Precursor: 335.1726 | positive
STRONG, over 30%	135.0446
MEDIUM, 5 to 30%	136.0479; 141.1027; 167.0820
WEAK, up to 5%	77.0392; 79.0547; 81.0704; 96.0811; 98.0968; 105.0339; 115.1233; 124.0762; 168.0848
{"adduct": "[M+H]+", "candidate_formulas": "C19H21F3N2 (-1.1 ppm), C16H22N4O4 (+3.6 ppm), C14H24F2N4OS (+4.3 ppm), C16H23ClN6 (-5.8 ppm), C15H26O8 (+7.6 ppm); 36 CHNOPSFCl formulas within 10 ppm", "formula": "C16H22N4O4", "groups": "urea; benzene ring; piperidine", "name": "N-[(1,3-dioxaindan-5-yl)methyl]-3-[(carbamoylamino)methyl]piperidine-1-carboxamide", "smiles": "NC(=O)NCC1CCCN(C(=O)NCc2ccc3c(c2)OCO3)C1", "instrument": "Bruker timsTOF Pro 2", "collision_energy": "40 eV"}
